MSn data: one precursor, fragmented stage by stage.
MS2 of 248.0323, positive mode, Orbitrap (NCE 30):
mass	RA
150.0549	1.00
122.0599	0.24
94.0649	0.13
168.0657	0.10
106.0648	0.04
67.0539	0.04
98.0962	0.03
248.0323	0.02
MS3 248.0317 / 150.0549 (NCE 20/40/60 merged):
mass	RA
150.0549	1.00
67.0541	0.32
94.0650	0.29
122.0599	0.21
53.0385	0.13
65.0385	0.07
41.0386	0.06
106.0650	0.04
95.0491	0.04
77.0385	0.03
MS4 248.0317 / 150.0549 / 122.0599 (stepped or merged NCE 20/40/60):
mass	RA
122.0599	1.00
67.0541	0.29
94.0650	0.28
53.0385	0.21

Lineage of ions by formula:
C8H11NO6P+, minus H3O4P gives C8H8NO2+, minus CO gives C7H8NO+
{"adduct": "[M+H]+", "formula": "C8H10NO6P", "class": "Organoheterocyclic compounds > Pyridines and derivatives > Pyridine carboxaldehydes", "smiles": "O=P(O)(O)OCc1cnc(C)c(O)c1C=O", "name": "pyridoxal phosphate"}
